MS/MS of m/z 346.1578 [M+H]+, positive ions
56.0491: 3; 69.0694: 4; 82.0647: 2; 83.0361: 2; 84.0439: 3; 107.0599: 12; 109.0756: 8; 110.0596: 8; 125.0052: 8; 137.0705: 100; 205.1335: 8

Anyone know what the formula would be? C18H23N3O2S
MS2 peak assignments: 137.0705 C7H9N2O+, 109.0756 C6H9N2+, 107.0599 C6H7N2+
Groups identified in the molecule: amide, thiophene, pyrazole
2D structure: C1COCc2c(CNC(=O)c3cc(C)cs3)nn(C3CCCC3)c21
Which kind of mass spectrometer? Orbitrap ID-X
Collision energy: NCE 60%
